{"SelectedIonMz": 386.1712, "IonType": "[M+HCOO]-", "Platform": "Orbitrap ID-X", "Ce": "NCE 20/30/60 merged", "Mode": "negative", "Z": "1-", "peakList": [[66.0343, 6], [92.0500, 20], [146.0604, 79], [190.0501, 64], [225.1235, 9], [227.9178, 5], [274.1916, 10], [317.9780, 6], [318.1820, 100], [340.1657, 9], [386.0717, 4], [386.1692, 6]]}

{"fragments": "190.0501 C10H8NO3-, 146.0604 C9H8NO-, 92.0500 C6H6N-", "formula": "C19H23N3O3", "groups": "amide, aniline nitrogen, benzene ring, pyridine, piperazine", "smiles": "c1(N2CCN(C(=O)COc3c(C)n(C)ccc3=O)CC2)ccccc1"}
